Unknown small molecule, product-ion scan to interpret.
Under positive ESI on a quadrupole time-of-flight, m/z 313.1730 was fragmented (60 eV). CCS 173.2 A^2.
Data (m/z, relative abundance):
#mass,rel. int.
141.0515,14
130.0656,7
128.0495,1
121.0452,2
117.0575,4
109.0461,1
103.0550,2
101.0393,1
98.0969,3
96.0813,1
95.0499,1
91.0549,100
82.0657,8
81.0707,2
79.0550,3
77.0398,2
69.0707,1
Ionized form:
[M+H]+
Neutral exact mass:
312.1649
Which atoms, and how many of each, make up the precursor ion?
C16H23F2N2O2+
Main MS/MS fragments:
141.0515 C8H7F2+; 117.0575 C8H7N+; 98.0969 C6H12N+; 82.0657 C5H8N+
Assignment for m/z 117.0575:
C8H7N+
Identify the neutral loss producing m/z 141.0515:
C8H16N2O2
Best-fit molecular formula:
C16H22F2N2O2
What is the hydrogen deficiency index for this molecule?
6
Does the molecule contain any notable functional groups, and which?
methoxy, urea, benzene ring, piperidine
Output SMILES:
COC1(C)CCN(C(=O)NC(c2ccccc2)C(F)F)CC1
